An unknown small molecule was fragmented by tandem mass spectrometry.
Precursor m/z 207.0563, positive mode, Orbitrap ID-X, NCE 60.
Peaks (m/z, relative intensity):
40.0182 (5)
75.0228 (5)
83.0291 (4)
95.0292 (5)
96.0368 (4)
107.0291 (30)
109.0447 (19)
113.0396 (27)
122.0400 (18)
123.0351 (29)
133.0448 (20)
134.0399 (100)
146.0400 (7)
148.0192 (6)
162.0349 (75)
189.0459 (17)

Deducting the [M+H]+ adduct from the precursor gives 207.0563 - 1.0073 = 206.0490 Da.
Against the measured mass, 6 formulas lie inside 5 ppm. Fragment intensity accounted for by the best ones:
C10H7FN2O2 -0.6 ppm, 100%
C11H11O2P -3.1 ppm, 6%
C5H8ClFN6 +3.5 ppm, 4%
Note: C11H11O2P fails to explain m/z 109.0447, but C10H7FN2O2 accounts for it as C7H6F+.
Fragments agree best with C10H7FN2O2, which has 8 rings plus double bonds and a -0.6 ppm error.
Explained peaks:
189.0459 C10H6FN2O+, loss of water (H2O)
146.0400 C9H5FN+, loss of CH3NO2
109.0447 C7H6F+, loss of C3H2N2O2; fluorobenzyl
96.0368 C6H5F+, loss of C4H3N2O2
95.0292 C6H4F+, loss of C4H4N2O2
75.0228 C6H3+, loss of C4H5FN2O2
Product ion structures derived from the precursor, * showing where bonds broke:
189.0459 *C(=O)c1cn[nH]c1-c1ccc(F)cc1
96.0368 *c1ccc(F)cc1
95.0292 *c1ccc(F)cc1
75.0228 *c1ccc(*)cc1
Candidate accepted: O=C(O)c1cn[nH]c1-c1ccc(F)cc1, C10H7FN2O2.
